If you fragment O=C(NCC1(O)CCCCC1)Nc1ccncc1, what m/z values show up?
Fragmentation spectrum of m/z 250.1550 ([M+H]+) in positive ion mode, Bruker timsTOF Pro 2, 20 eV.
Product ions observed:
strong (>30%): 95.0608 [C5H7N2+] 112.1125 [C7H14N+] 121.0401 [C6H5N2O+] 250.1556 [C13H20N3O2+]
medium (5-30%): 130.1231 [C7H16NO+] 232.1449 [C13H18N3O+]
Ion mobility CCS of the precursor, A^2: 162.1
